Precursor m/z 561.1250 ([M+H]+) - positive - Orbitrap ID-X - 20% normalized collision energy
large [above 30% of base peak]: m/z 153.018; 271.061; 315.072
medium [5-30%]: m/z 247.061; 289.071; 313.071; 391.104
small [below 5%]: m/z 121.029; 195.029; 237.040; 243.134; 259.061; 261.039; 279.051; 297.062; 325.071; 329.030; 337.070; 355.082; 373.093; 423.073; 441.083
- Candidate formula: C26H24O14
- Give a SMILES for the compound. O=C(OC1C(c2c(O)cc(O)c(C(=O)c3ccc(O)cc3)c2O)OC(CO)C(O)C1O)c1cc(O)c(O)c(O)c1
